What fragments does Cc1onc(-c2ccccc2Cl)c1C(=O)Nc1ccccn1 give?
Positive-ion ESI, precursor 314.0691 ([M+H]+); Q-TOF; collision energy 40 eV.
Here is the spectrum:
strong (>30%): 178.0060
medium (5-30%): 78.0339 95.0605 150.0110 254.0489
